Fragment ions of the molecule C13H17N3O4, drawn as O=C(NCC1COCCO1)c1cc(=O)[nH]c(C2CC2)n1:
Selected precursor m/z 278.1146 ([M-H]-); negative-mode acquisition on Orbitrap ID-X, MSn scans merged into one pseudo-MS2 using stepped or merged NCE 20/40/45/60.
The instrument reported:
over 30%: m/z 278.114 [C13H16N3O4-], 135.056 [C7H7N2O-], 66.035 [C4H4N-]
5 to 30%: m/z 133.041 [C7H5N2O-]
up to 5%: m/z 216.078 [C11H10N3O2-], 67.030 [C3H3N2-], 65.998 [C3NO-], 41.998 [CNO-], 40.019 [C2H2N-]
